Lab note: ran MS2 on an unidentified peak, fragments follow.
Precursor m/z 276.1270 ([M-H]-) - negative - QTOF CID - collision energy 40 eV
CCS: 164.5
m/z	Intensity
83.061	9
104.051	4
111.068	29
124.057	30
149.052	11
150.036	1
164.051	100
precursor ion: C13H15FN5O-
fragments: 164.051 C9H7FNO-, 124.057 C7H7FN-, 111.068 C4H7N4-
formula: C13H16FN5O
rdbe: 8
groups: amide, benzene ring, aryl fluoride
smiles: CCCc1nnnn1CC(=O)Nc1ccc(C)c(F)c1
